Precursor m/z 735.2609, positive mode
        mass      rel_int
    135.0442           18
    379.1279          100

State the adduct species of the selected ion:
[2M+Na]+
Anyone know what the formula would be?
C19H20N2O5
Annotated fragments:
135.0442 C8H7O2+
Double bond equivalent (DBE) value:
11
What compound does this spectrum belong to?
4-(carbamoylmethoxy)-N-(3,4-dihydro-2H-1-benzopyran-3-yl)-3-methoxybenzamide
Proposed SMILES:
COc1cc(C(=O)NC2COc3ccccc3C2)ccc1OCC(N)=O
Instrument:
Bruker timsTOF Pro 2
Collision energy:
40 eV
Collision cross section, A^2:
259.2
